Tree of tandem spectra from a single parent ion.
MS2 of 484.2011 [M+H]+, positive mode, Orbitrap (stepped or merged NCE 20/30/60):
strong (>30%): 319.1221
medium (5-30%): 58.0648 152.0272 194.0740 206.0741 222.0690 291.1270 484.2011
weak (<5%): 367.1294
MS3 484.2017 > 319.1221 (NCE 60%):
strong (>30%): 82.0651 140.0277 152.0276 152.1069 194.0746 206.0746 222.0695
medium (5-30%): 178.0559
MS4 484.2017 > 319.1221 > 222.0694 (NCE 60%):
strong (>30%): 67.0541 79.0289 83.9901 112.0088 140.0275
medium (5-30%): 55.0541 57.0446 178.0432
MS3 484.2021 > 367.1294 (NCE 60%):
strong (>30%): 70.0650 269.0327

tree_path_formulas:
C24H30N5O4S+ -(C9H11NO2)-> C15H19N4O2S+ -(C5H7NO)-> C10H12N3OS+
Candidate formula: C24H29N5O4S. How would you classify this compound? Benzenoids > Benzene and substituted derivatives > Benzoic acids and derivatives. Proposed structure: C1CC(C(=O)NC2CC2)CCN1c1cc(SCC(=O)Nc2ccc(C(=O)OCC)cc2)ncn1. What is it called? ETHYL 4-[2-({6-[4-(CYCLOPROPYLCARBAMOYL)PIPERIDIN-1-YL]PYRIMIDIN-4-YL}SULFANYL)ACETAMIDO]BENZOATE.
